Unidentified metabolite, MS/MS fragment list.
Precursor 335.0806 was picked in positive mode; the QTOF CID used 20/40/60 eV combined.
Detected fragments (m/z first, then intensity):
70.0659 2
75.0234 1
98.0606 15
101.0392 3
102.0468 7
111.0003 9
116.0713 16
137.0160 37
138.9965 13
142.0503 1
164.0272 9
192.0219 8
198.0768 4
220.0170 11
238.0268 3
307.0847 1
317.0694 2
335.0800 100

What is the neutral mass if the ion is [M+H]+? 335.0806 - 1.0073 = 334.0733 Da.
Exam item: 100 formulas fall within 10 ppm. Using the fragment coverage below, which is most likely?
C14H14N4O4S -0.8 ppm, 90%
C12H16FN2O6P +1.0 ppm, 92%
C9H15ClN8O2S +1.8 ppm, 98%
C14H12ClFN6O -3.6 ppm, 96%
C16H15ClN2O4 +3.9 ppm, 100%
C16H15ClN2O4 accounts for the largest share of fragment intensity and is selected (+3.9 ppm, RDBE 10).
Fragment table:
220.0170 C11H7ClNO2+, loss of C5H9NO2
164.0272 C9H7ClN+, loss of C7H9NO4
116.0713 C5H10NO2+, loss of C11H6ClNO2
111.0003 C6H4Cl+, loss of C10H12N2O4
98.0606 C5H8NO+, loss of C11H8ClNO3
Structure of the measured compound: 1-{2-[2-(4-chlorophenyl)-1,3-oxazol-4-yl]acetyl}pyrrolidine-3-carboxylic acid, C16H15ClN2O4, O=C(O)C1CCN(C(=O)Cc2coc(-c3ccc(Cl)cc3)n2)C1.
